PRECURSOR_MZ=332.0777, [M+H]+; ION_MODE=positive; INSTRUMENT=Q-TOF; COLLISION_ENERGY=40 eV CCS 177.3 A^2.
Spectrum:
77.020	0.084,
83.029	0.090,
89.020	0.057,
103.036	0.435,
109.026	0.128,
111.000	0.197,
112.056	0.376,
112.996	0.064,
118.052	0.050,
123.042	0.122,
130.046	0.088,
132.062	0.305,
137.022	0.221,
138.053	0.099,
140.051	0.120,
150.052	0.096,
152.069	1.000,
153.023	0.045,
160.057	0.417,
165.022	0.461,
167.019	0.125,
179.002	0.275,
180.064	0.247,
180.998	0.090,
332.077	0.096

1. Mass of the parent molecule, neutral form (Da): 331.0699
2. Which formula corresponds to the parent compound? C14H13ClF3N3O
3. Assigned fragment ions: 179.002 C8H4ClN2O+, 152.069 C6H9F3N+, 132.062 C6H8F2N+, 112.056 C6H7FN+, 103.036 C5H5F2+
4. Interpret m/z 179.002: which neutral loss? C6H10F3N
5. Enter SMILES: CN1CC(c2nc(-c3cccc(Cl)c3)no2)C(C(F)(F)F)C1
6. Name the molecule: 3-(3-chlorophenyl)-5-[1-methyl-4-(trifluoromethyl)pyrrolidin-3-yl]-1,2,4-oxadiazole
